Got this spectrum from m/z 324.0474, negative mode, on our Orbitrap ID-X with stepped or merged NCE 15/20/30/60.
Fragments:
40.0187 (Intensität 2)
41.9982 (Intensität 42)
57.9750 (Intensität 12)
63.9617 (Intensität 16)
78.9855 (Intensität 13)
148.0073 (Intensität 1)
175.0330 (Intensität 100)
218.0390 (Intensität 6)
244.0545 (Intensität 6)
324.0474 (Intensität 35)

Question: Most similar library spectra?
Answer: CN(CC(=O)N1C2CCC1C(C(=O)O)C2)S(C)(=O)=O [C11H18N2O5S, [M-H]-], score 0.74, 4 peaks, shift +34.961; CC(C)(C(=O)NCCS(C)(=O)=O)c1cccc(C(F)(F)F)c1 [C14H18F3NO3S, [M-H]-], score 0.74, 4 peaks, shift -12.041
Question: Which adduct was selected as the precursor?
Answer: [M-H]-
Question: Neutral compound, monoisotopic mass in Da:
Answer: 325.0555
Question: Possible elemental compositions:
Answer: C8H7F4N7O3 (+0.1 ppm), C7H18Cl2FN5O2S (+1.4 ppm), C13H15N3O3S2 (-2.5 ppm), C8H15F3NO7P (+2.6 ppm), C13H12FN3O4S (+4.4 ppm); 43 CHNOPSFCl formulas within 5 ppm
Question: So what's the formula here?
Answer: C13H15N3O3S2
Question: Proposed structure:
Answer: CS(=O)(=O)CCNC(=O)Nc1cc(-c2ccccc2)ns1
